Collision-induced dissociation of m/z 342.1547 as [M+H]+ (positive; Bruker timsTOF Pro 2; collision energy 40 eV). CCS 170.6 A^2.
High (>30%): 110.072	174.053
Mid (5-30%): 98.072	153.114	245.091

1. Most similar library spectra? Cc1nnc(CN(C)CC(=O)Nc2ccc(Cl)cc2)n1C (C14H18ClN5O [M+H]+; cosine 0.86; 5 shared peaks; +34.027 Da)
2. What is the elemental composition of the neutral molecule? C15H18F3N5O
3. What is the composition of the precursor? C15H19F3N5O+
4. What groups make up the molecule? amide; tertiary amine; benzene ring; trifluoromethyl
5. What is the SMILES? Cc1nnc(CN(C)CC(=O)Nc2cccc(C(F)(F)F)c2)n1C
